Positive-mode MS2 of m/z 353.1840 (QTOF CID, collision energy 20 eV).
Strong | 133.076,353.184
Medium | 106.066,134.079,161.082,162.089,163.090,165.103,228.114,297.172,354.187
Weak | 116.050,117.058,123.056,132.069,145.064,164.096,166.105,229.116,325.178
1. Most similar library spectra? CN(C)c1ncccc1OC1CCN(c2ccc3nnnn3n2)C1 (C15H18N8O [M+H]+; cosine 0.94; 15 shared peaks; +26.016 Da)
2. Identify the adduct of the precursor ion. [M+H]+
3. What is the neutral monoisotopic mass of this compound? 352.1760
4. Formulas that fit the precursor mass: C17H20N8O (+2.0 ppm), C13H25FN4O6 (+2.6 ppm), C19H29ClN2S (+7.7 ppm), C11H24F4N4O4 (+9.5 ppm), C15H28O9 (+9.6 ppm); 46 CHNOPSFCl formulas within 10 ppm
5. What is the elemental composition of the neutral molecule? C17H20N8O
6. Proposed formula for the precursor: C17H21N8O+
7. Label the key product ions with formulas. 165.103 C9H13N2O+; 133.076 C8H9N2+; 132.069 C8H8N2+; 106.066 C7H8N+
8. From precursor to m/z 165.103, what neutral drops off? C8H8N6
9. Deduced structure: c1(OC2CCN(c3ccc4nnnn4n3)C2)cccnc1N1CCCC1
